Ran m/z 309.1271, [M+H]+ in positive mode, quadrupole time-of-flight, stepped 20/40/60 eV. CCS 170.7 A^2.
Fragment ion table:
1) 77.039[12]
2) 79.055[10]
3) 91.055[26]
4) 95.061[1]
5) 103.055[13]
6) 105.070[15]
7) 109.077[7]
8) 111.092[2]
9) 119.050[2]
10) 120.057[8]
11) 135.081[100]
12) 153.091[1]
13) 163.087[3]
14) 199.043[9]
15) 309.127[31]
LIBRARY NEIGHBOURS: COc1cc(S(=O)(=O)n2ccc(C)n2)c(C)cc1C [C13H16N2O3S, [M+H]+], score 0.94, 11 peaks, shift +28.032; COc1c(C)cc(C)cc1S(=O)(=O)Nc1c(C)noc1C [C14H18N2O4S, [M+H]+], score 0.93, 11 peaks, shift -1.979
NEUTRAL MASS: 308.1195
FORMULA: C15H20N2O3S
FRAGMENTS: 135.081 C9H11O+; 105.070 C8H9+; 103.055 C8H7+; 91.055 C7H7+; 77.039 C6H5+
SMILES: CCc1nc(C)cn1S(=O)(=O)c1cc(OC)c(C)cc1C
